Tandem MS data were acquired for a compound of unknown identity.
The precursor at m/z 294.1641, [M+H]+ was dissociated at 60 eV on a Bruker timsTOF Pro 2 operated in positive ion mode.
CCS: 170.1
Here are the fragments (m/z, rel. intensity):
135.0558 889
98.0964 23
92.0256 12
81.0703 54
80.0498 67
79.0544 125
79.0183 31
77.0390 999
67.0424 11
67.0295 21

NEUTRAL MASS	293.1562
PRECURSOR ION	C15H24N3OS+
FORMULA	C15H23N3OS
RDBE	6
GROUPS	amide, thioether, pyrazole
SMILES	CCSC1CCCCN(C(=O)c2cc(C3CC3)[nH]n2)C1
